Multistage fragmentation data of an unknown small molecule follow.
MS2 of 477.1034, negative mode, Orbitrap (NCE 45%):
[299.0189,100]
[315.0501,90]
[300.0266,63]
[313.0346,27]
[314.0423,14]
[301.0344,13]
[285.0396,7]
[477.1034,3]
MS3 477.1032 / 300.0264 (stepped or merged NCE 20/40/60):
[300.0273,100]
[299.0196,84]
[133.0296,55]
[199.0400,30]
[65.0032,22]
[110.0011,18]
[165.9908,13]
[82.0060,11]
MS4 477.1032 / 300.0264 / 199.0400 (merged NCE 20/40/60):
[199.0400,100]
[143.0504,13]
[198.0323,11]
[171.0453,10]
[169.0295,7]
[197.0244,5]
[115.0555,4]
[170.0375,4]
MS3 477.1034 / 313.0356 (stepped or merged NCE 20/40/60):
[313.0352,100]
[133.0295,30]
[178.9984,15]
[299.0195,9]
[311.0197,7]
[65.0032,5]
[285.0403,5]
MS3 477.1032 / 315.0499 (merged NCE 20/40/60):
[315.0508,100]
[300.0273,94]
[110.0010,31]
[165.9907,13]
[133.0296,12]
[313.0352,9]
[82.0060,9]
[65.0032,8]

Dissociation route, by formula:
C22H21O12-, minus C7H13O5 gives C15H8O7-
C22H21O12-, minus C6H12O5 gives C16H9O7-
C22H21O12-, minus C6H10O5 gives C16H11O7-
ADDUCT	[M-H]-
FORMULA	C22H22O12
CLASS	Phenylpropanoids and polyketides / Flavonoids
NP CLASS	Shikimates and Phenylpropanoids > Flavonoids
NAME	Nepitrin
SMILES	COc1c(OC2OC(CO)C(O)C(O)C2O)cc2oc(-c3ccc(O)c(O)c3)cc(=O)c2c1O
REPORTED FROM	Salvia rosmarinus, Pentanema britannicum, Salvia officinalis and 5 more
